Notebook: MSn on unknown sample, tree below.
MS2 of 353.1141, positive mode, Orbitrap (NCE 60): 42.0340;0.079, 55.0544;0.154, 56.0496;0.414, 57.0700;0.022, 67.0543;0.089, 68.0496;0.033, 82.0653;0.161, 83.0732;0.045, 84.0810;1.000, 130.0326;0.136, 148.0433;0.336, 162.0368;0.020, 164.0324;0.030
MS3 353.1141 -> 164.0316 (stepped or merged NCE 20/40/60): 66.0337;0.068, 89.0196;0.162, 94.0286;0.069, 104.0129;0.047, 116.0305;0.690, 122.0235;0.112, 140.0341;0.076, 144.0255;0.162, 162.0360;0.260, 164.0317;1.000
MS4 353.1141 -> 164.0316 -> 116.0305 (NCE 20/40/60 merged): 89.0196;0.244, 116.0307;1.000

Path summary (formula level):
C14H20F3N2O3S+ -(C8H15NO2S)-> C6H5F3NO+ -(CHFO)-> C5H4F2N+
Adduct: [M+H]+
Formula: C14H19F3N2O3S
Smiles: CC(C)S(=O)(=O)N1CCC(COc2cccc(C(F)(F)F)n2)C1
Name: 2-{[1-(propane-2-sulfonyl)pyrrolidin-3-yl]methoxy}-6-(trifluoromethyl)pyridine
